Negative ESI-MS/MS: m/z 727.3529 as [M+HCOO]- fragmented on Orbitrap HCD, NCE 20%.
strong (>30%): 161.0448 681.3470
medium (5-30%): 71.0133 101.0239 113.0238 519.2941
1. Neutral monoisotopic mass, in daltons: 682.3564
2. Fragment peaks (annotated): 681.3470 C35H53O13-; 519.2941 C29H43O8-; 161.0448 C6H9O5-
3. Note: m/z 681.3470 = C35H53O13-
4. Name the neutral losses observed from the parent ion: CH2O2 (formic acid from the adduct) to 681.3470
5. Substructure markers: 113.0238 = hexuronic-acid or hexose ring fragment
6. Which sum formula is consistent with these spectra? C35H54O13
7. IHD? 9
8. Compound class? Steroids and steroid derivatives / Steroid lactones
9. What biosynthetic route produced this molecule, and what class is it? Terpenoids / Steroids / Cardenolides
10. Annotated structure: CC1OC(OC2CCC3(C)C(CCC4C3CCC3(C)C(C5=CC(=O)OC5)CCC43O)C2)C(OC2OC(CO)C(O)C(O)C2O)C(O)C1O
